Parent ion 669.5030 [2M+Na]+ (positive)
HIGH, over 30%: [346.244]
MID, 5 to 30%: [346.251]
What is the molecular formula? C18H33N3O2. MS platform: Bruker timsTOF Pro 2. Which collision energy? 40 eV. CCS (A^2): 277.9.
